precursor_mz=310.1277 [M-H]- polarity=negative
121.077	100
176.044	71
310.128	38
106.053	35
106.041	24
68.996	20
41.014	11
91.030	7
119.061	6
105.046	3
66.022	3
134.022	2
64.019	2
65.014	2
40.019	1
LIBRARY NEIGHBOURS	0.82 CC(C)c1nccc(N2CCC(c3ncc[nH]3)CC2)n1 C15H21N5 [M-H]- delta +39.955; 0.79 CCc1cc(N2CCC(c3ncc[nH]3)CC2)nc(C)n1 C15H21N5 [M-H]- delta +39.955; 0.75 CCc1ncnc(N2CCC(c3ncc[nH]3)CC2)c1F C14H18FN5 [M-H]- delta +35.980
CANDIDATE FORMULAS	C16H22FNO2S (-1.8 ppm), C14H16F3N5 (-2.6 ppm), C9H22N5O5P (-2.8 ppm), C10H22ClN5O4 (-3.4 ppm); 11 CHNOPSFCl formulas within 5 ppm
FORMULA	C14H16F3N5
FRAGMENTS	176.044 C6H5F3N3-, 121.077 C7H9N2-, 119.061 C7H7N2-, 106.041 C5H4N3-, 105.046 C6H5N2-, 91.030 C5H3N2-, 68.996 CF3-, 66.022 C3H2N2-
SMILES	Cc1cc(C(F)(F)F)nc(N2CCC(c3ncc[nH]3)CC2)n1
INSTRUMENT	Orbitrap ID-X, MSn scans merged into one pseudo-MS2
COLLISION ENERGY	stepped or merged NCE 20/40/45/60
